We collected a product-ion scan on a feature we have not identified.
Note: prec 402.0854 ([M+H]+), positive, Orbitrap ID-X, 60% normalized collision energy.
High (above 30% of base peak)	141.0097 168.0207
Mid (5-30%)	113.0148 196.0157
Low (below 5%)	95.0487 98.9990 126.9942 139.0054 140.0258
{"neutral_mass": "401.0778", "precursor_ion": "C19H17ClN3O5+", "fragments": "168.0207 C8H7ClNO+; 141.0097 C7H6ClO+; 113.0148 C6H6Cl+", "formula": "C19H16ClN3O5", "rdbe": "13", "groups": "lactam, methoxy, benzene ring, aryl chloride", "smiles": "COc1ccc(-c2noc(CN3C(=O)COc4ccc(Cl)cc43)n2)c(OC)c1"}
